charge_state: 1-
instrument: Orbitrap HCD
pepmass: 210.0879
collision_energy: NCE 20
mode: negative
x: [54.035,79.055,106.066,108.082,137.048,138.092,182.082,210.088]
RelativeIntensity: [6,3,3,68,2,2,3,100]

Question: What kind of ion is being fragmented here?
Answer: [M-H]-
Question: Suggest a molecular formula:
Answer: C9H13N3O3
Question: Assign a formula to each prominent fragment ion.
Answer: 79.055 C6H7-
Question: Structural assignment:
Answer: Cn1cc(C2OCCCC2C(=O)O)nn1
